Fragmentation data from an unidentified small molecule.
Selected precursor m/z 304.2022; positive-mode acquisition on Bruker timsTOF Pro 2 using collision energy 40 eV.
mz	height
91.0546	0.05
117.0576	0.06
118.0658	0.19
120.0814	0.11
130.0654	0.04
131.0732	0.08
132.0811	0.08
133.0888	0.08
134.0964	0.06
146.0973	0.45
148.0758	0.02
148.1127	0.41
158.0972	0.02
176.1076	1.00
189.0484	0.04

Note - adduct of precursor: [M+H]+
Give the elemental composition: C17H25N3O2
Record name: 3-(cyclopropylmethyl)-1-methyl-1-{[2-(morpholin-4-yl)phenyl]methyl}urea
Structure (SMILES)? CN(Cc1ccccc1N1CCOCC1)C(=O)NCC1CC1
